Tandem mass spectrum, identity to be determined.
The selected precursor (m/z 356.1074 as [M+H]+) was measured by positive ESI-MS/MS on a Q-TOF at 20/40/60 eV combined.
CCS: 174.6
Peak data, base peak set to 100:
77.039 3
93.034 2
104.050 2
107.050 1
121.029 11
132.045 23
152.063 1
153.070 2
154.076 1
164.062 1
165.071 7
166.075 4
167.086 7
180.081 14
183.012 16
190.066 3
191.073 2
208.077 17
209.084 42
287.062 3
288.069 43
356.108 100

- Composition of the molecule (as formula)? C18H17N3O3S
- Which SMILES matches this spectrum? CS(=O)(=O)c1ccc(C(=O)Nc2cccc(Cn3ccnc3)c2)cc1
